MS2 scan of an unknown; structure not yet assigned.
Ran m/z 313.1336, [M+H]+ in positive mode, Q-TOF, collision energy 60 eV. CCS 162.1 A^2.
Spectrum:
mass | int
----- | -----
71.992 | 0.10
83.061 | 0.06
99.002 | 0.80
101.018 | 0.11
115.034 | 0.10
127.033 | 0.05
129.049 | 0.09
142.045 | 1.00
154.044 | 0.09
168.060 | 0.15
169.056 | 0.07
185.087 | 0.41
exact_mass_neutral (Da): 312.1256
Q: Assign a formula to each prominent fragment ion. 185.087 C7H13N4S+, 142.045 C5H8N3S+, 99.002 C3H3N2S+
Which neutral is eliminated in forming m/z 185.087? C6H8O3
Composition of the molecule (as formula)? C13H20N4O3S
How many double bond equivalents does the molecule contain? 6
Functional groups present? aniline nitrogen, carbamate, piperazine
Deduced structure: Cc1nnc(N2CCN(C(=O)OCC3CCCO3)CC2)s1
